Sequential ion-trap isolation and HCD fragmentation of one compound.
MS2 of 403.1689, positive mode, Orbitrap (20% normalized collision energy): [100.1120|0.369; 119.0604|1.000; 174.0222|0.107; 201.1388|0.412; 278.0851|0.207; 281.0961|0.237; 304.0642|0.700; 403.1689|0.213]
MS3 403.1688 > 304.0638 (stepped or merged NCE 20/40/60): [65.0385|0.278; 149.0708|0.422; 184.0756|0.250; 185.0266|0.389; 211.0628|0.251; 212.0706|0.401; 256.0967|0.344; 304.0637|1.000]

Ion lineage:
C21H27N2O4S+ -(C6H13N)-> C15H14NO4S+
adduct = [M+H]+
formula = C21H26N2O4S
smiles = CCOc1ccc(S(=O)(=O)Nc2ccccc2C(=O)NC2CCCCC2)cc1
